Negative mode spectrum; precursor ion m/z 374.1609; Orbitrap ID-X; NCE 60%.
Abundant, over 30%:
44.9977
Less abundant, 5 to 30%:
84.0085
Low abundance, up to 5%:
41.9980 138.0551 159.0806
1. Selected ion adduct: [M+HCOO]-
2. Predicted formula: C19H23NO4
3. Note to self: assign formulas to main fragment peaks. 84.0085 C3H2NO2-, 41.9980 CNO-
4. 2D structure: Cc1ccc(C(O)CNC(=O)C2(c3ccccc3)CCOCC2)o1
